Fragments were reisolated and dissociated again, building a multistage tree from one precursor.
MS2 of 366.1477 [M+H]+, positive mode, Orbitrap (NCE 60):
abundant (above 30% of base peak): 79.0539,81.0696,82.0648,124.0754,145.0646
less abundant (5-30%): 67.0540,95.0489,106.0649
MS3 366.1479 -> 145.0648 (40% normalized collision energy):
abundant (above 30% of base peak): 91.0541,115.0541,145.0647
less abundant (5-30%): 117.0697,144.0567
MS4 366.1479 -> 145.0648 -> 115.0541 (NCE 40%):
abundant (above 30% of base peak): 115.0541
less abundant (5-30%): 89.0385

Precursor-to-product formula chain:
C17H24N3O4S+ -(C7H15N3O3S)-> C10H9O+ -(CH2O)-> C9H7+
Question: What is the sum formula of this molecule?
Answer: C17H23N3O4S
Question: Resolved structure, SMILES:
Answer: Cc1oc2ccccc2c1CNC(=O)N1CCC(CS(N)(=O)=O)CC1
